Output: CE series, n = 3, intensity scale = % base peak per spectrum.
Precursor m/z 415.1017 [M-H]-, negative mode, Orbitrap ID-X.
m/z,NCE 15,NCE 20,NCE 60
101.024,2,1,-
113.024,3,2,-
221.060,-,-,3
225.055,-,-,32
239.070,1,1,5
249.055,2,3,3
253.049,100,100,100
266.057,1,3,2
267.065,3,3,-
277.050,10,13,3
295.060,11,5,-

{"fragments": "295.060 C17H11O5-, 277.050 C17H9O4-, 253.049 C15H9O4-, 225.055 C14H9O3-", "formula": "C21H20O9", "smiles": "C1(O)C(CO)OC(Oc2cc(C)cc3c2C(=O)c2c(O)cccc2C3=O)C(O)C1O", "name": "Chrysophanein", "reported_from": "Picramnia latifolia"}
